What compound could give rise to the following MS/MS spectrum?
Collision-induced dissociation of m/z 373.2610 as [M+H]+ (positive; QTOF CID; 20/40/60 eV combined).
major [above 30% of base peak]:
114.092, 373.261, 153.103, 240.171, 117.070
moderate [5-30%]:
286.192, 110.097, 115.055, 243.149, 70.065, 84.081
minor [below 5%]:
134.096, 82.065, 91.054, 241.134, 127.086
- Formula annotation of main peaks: 240.171 C12H22N3O2+; 153.103 C8H13N2O+; 114.092 C6H12NO+
- Which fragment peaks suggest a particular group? 84.081 = tetrahydropyridinium (piperidine type)
- Neutral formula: C21H32N4O2
- What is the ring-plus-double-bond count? 8
- Structural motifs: tertiary amine, urea, benzene ring, piperidine, morpholine
- Structure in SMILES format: CC1c2ccccc2CN1C(=O)NC1CCCN(CCN2CCOCC2)C1
